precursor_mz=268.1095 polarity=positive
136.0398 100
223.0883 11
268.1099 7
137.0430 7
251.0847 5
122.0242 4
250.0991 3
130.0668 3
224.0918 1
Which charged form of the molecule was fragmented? [M+H]+. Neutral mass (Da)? 267.1019. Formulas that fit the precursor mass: C12H14FN3O3 (+1.1 ppm), C10H16F3N3S (+1.9 ppm), C8H13N9S (+2.8 ppm), C10H19FNO4P (-5.1 ppm), C7H14F5N3O2 (+6.0 ppm); 20 CHNOPSFCl formulas within 10 ppm. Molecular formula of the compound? C12H14FN3O3. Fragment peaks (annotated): 251.0847 C12H12FN2O3+; 250.0991 C12H13FN3O2+; 223.0883 C11H12FN2O2+; 136.0398 C7H6NO2+. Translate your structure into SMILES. COc1ncccc1C(=O)N1CC(F)CC1C(N)=O. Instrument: Bruker timsTOF Pro 2. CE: 20 eV. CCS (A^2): 155.5.
